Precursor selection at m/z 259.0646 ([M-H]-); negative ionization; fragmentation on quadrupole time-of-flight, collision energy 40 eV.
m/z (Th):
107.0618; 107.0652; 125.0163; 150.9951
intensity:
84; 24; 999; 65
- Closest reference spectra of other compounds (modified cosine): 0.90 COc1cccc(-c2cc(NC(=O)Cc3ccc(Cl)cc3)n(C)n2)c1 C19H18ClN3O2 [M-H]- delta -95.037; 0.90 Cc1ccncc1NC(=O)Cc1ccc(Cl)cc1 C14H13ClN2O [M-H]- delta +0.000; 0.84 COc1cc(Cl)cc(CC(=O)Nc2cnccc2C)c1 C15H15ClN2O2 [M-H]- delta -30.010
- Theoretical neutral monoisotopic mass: 260.0716
- Molecular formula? C14H13ClN2O
- Precursor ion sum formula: C14H12ClN2O-
- Major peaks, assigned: 150.9951 C8H4ClO-; 125.0163 C7H6Cl-; 107.0618 C6H7N2-
- Which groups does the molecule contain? amide, benzene ring, pyridine, aryl chloride
- Proposed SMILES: Cc1ncccc1NC(=O)Cc1ccc(Cl)cc1
